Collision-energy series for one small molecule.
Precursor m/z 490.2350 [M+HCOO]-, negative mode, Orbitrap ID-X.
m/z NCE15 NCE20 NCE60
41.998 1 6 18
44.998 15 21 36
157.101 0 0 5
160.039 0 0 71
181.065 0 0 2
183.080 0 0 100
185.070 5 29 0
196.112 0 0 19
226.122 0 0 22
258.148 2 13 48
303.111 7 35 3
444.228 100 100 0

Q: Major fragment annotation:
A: 444.228 C27H30N3O3-, 41.998 CNO-
Q: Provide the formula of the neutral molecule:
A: C27H31N3O3
Q: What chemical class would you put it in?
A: Organoheterocyclic compounds > Isoquinolines and derivatives > Isoquinolones and derivatives
Q: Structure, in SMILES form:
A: c1cccc2c(CCNC(=O)C3c4ccccc4C(=O)N(CCOC)C34CCCC4)c[nH]c12
